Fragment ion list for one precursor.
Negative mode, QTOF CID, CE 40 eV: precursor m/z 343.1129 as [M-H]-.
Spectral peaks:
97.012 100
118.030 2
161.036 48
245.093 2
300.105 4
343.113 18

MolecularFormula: C18H20N2O3S. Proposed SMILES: Cc1cscc1C(=O)Nc1ccc(C(=O)N2CCC(O)CC2)cc1.
